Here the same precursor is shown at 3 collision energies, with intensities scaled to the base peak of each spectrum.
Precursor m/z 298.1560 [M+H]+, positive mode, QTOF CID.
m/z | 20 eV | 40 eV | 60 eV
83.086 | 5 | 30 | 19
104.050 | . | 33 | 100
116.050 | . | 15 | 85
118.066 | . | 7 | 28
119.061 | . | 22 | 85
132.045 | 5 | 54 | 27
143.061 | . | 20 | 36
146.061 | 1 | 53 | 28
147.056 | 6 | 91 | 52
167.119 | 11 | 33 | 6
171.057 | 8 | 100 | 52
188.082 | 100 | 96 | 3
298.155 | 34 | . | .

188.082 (C10H10N3O+) rules the low-energy spectrum, and 104.050 (C7H6N+) rules the high-energy one.
Candidate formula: C17H19N3O2. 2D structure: c1cc2cc(OCc3noc(C4CCCCC4)n3)ccc2[nH]1.
